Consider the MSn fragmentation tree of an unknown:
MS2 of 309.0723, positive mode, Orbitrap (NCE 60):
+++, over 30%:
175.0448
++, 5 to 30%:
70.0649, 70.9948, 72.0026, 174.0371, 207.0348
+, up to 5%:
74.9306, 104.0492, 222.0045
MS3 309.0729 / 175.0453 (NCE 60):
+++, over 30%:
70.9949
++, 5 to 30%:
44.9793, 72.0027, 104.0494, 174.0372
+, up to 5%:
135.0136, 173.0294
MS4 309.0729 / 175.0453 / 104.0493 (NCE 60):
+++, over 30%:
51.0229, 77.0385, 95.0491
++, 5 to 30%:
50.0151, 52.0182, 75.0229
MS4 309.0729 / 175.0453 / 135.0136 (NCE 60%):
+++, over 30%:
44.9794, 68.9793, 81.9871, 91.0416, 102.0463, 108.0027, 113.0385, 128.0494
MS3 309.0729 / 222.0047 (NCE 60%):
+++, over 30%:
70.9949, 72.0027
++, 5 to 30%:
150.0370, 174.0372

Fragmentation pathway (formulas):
C14H17N2O2S2+, minus C4H8NO2S gives C10H9NS+, minus C3H4 gives C7H5NS+
C14H17N2O2S2+, minus C4H9NO gives C10H8NOS2+
ADDUCT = [M+H]+
FORMULA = C14H16N2O2S2
SMILES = Cc1csc(-c2ccc(S(=O)(=O)NC3(C)CC3)cc2)n1
